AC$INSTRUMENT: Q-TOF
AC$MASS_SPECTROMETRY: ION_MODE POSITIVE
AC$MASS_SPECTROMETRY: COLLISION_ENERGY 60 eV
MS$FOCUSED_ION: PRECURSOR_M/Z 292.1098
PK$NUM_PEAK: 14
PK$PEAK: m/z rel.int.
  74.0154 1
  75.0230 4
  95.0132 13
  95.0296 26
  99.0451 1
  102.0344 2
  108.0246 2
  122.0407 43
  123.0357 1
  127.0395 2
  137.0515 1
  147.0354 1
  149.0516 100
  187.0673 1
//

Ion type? [M+H]+. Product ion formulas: 149.0516 C8H6FN2+, 95.0132 C5H3O2+. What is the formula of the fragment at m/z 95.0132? C5H3O2+. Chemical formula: C14H14FN3O3. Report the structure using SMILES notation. COC(=O)C1(C(=O)NCc2nc3cc(F)ccc3[nH]2)CC1. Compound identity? methyl 1-{[(5-fluoro-1H-1,3-benzodiazol-2-yl)methyl]carbamoyl}cyclopropane-1-carboxylate.
